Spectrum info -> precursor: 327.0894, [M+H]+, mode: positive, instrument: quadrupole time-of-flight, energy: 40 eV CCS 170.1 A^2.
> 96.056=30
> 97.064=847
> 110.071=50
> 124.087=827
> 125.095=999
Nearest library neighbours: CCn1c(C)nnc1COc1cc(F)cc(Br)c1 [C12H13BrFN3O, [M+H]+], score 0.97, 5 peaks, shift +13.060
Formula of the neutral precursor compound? C14H13F3N4S
PRECURSOR_FORMULA: C14H14F3N4S+
Formula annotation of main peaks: 125.095 C6H11N3+; 124.087 C6H10N3+; 97.064 C4H7N3+
Compound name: 4-{[(4-ethyl-5-methyl-4H-1,2,4-triazol-3-yl)methyl]sulfanyl}-2-(trifluoromethyl)benzonitrile
Please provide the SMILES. CCn1c(C)nnc1CSc1ccc(C#N)c(C(F)(F)F)c1
